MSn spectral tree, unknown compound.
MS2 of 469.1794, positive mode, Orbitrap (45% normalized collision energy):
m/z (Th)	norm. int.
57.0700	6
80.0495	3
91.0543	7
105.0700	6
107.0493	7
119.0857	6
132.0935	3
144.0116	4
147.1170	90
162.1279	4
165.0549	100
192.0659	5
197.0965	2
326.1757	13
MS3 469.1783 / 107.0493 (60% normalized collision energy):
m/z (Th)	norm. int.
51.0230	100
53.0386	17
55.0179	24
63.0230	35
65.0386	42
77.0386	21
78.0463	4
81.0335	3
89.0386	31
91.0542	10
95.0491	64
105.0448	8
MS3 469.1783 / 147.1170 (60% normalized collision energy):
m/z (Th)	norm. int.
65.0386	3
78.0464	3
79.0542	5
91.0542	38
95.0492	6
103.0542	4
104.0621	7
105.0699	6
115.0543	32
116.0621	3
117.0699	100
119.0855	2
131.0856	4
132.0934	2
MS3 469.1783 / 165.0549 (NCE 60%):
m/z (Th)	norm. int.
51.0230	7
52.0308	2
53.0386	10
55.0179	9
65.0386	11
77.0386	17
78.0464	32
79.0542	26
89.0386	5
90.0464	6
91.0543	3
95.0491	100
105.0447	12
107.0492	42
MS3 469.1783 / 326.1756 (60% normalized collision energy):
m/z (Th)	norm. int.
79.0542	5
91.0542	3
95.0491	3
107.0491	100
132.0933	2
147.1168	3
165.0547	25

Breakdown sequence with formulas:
C25H29N2O5S+, minus C18H22N2O4S gives C7H7O+
C25H29N2O5S+, minus C14H14N2O5S gives C11H15+
C25H29N2O5S+, minus C16H20N2O2S gives C9H9O3+
C25H29N2O5S+, minus C5H5NO2S gives C20H24NO3+
{"adduct": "[M+H]+", "formula": "C25H28N2O5S", "name": "Evatanepag", "smiles": "c1cc(C(C)(C)C)ccc1CN(Cc1cccc(OCC(=O)O)c1)S(=O)(=O)c1cccnc1"}
